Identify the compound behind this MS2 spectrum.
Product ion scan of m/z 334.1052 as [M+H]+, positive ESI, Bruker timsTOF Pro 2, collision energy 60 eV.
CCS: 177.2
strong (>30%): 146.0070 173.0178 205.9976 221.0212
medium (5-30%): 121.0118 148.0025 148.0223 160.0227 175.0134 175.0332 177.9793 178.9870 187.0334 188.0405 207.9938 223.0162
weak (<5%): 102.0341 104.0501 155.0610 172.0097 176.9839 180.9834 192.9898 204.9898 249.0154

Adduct [M+H]+ -> M = 334.1052 - 1.0073 = 333.0979 Da
Candidates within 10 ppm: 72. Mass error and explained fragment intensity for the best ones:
C16H19N3OS2 +2.9 ppm, 96%
C15H21ClFNO2S +4.1 ppm, 67%
C14H21FNO3PS +4.6 ppm, 90%
Since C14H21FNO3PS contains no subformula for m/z 178.9870, and C16H19N3OS2 yields C8H5NS2+, the latter is preferred.
The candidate C16H19N3OS2 wins on explained fragment intensity; error +2.9 ppm, RDBE 9.
Key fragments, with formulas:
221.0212 C10H9N2S2+, loss of C6H11NO
205.9976 C9H6N2S2+, loss of C7H14NO
178.9870 C8H5NS2+, loss of C8H15N2O
175.0332 C9H7N2S+, loss of C7H13NOS
173.0178 C9H5N2S+, loss of C7H15NOS
160.0227 C9H6NS+, loss of C7H14N2OS
146.0070 C8H4NS+, loss of C8H16N2OS
Structural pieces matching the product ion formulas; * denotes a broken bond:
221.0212 *CSc1ncnc2sc3c(c12)CCC3
205.9976 *Sc1ncnc2sc3c(c12)CCC3
175.0332 *c1ncnc2sc3c(c12)CCC3
173.0178 *c1ncnc2sc3c(c12)CCC3
Hence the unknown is c12sc3ncnc(SCC(=O)N(CC)C4CC4)c3c1CCC2, corresponding to C16H19N3OS2.
